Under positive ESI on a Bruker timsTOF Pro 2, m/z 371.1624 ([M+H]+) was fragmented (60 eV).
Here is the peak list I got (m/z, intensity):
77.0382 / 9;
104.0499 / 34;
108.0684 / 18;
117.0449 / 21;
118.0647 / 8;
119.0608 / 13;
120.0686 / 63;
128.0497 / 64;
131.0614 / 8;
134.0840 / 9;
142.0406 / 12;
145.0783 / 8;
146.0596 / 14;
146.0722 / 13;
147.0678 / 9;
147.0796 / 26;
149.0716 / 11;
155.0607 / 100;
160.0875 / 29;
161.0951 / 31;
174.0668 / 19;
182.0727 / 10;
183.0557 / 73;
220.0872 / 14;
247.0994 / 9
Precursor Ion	C21H19N6O+
Fragments	247.0994 C15H11N4+; 183.0557 C11H7N2O+; 182.0727 C11H8N3+; 160.0875 C9H10N3+; 155.0607 C10H7N2+; 77.0382 C6H5+
Formula	C21H18N6O
Smiles	Cc1cc(C)n(-c2ccc(NC(=O)c3cnc(-c4ccccc4)nc3)cn2)n1
